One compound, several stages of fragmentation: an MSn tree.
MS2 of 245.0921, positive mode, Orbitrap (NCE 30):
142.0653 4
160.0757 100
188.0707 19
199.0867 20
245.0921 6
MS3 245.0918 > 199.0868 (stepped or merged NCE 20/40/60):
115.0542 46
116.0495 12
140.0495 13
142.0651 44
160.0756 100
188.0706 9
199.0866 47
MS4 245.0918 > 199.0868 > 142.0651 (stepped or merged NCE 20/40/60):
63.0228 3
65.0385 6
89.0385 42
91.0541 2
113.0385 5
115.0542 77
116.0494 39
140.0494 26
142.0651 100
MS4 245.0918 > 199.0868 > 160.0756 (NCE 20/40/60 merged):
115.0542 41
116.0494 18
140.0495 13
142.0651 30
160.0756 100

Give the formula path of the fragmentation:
C13H13N2O3+ -(CH2O2)-> C12H11N2O+ -(C2H3NO)-> C10H8N+
C13H13N2O3+ -(CH2O2)-> C12H11N2O+ -(C2HN)-> C10H10NO+
Adduct	[M+H]+
Formula	C13H12N2O3
Smiles	Cc1cc(C(=O)NCC(=O)O)nc2ccccc12
